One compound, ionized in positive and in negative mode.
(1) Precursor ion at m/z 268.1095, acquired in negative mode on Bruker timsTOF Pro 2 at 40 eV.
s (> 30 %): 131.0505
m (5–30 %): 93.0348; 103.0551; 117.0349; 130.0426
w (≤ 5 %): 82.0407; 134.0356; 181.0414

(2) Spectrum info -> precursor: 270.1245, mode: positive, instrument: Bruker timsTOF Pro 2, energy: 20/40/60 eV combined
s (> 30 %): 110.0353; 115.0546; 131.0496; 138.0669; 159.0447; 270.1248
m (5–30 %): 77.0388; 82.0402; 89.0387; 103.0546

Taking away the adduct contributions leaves 269.1168 from 268.1095 as [M-H]-; 269.1172 from 270.1245 as [M+H]+.
{"formula": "C15H15N3O2", "fragments": "from the [M-H]- precursor, 131.0505 C9H7O-; 130.0426 C7H4N3-; 117.0349 C8H5O-; 103.0551 C8H7-; 93.0348 C6H5O-", "name": "N-(1-ethyl-1H-pyrazol-5-yl)-2H-chromene-3-carboxamide", "smiles": "c1cccc2c1OCC(C(=O)Nc1ccnn1CC)=C2"}
